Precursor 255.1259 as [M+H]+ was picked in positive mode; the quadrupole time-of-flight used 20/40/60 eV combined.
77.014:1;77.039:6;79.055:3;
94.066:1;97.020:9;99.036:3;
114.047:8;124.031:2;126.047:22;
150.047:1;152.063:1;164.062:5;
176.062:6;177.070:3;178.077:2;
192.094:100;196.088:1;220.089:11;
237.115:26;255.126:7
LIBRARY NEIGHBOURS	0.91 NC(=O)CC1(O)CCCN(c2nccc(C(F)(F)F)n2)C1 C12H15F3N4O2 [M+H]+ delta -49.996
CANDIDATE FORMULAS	C11H15FN4O2 (+2.8 ppm), C9H20FN2O3P (-3.7 ppm), C10H20ClFN2O2 (-4.4 ppm), C12H24Cl2O (-7.1 ppm), C14H22S2 (+9.2 ppm); 15 CHNOPSFCl formulas within 10 ppm
FORMULA	C11H15FN4O2
FRAGMENTS	237.115 C11H14FN4O+, 192.094 C10H11FN3+, 126.047 C5H5FN3+
SMILES	Fc1cnc(N2CCCC(O)(CC(N)=O)C2)nc1
NAME	2-[1-(5-fluoropyrimidin-2-yl)-3-hydroxypiperidin-3-yl]acetamide
